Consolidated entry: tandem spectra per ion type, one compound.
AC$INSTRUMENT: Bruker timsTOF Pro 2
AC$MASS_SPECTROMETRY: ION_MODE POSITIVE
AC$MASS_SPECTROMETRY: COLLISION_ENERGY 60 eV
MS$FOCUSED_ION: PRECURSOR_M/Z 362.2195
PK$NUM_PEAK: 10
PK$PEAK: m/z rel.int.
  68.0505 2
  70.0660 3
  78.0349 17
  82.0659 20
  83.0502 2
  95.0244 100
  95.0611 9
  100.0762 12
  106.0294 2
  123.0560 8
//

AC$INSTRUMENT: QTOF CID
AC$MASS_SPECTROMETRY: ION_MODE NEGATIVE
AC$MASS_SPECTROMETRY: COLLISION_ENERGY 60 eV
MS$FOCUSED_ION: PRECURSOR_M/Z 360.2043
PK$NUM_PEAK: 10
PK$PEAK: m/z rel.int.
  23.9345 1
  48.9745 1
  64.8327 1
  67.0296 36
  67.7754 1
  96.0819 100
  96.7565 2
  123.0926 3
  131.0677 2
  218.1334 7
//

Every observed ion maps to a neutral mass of 361.2122 from 362.2195 as [M+H]+; 361.2116 from 360.2043 as [M-H]-.
Q: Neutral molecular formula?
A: C18H27N5O3
Q: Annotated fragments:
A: from the [M-H]- precursor, 67.0296 C3H3N2-
Q: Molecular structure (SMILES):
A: CC(C)Cn1nccc1C(=O)NC1(c2nc(C(C)C)no2)CCOCC1
